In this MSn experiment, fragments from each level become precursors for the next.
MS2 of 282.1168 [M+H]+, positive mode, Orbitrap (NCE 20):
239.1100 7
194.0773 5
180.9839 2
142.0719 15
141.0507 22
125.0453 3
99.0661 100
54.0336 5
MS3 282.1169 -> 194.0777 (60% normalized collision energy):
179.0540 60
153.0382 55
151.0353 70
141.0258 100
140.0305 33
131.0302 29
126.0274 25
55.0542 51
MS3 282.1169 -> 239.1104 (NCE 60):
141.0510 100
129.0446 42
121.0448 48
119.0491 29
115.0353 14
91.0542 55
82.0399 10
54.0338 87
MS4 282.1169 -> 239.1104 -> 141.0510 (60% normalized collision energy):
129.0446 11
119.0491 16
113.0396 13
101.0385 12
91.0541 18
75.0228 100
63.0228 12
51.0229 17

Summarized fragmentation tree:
C12H14F2N5O+ -(CHNO)-> C11H13F2N4+ -(C3H6N4)-> C8H7F2+
Formula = C12H13F2N5O
Smiles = CC(c1ccc(F)c(F)c1)n1cc(CNC(N)=O)nn1
Name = ({1-[1-(3,4-difluorophenyl)ethyl]-1H-1,2,3-triazol-4-yl}methyl)urea
